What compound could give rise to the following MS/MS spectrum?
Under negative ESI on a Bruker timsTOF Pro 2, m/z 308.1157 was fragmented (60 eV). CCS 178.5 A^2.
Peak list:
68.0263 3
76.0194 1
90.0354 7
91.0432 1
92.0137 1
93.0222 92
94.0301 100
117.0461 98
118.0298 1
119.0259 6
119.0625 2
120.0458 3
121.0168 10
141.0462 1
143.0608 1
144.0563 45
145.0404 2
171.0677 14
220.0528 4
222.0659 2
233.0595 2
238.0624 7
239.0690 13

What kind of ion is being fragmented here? [M-H]-. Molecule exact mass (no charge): 309.1226. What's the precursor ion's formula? C16H14N5O2-. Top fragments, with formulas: 171.0677 C9H7N4-, 144.0563 C8H6N3-, 119.0259 C6H3N2O-, 117.0461 C7H5N2-, 94.0301 C5H4NO-, 90.0354 C6H4N-. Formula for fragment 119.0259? C6H3N2O-. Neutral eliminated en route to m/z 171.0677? C7H7NO2. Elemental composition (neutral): C16H15N5O2. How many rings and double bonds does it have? 12. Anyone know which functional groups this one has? amide, benzene ring, pyridine. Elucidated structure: CC(NC(=O)c1cnccc1O)c1ccc(-n2cncn2)cc1.
